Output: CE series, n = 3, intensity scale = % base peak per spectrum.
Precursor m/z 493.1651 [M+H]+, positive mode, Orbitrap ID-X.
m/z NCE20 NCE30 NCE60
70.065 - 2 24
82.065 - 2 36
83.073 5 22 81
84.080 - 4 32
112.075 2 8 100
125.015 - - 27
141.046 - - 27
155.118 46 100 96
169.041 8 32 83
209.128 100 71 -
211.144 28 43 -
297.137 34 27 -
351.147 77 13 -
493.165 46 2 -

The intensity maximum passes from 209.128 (C11H17N2O2+) at low energy to 112.075 (C6H10NO+) at high energy.
{"fragments": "351.147 C18H24ClN2O3+, 297.137 C15H22ClN2O2+, 211.144 C11H19N2O2+, 209.128 C11H17N2O2+, 169.041 C9H10ClO+, 155.118 C8H15N2O+, 141.046 C8H10Cl+, 125.015 C7H6Cl+", "formula": "C25H30Cl2N2O4", "smiles": "Cc1cc(Cl)ccc1OC(C)C(=O)N1CCCN(C(=O)C(C)Oc2ccc(Cl)cc2C)CC1"}
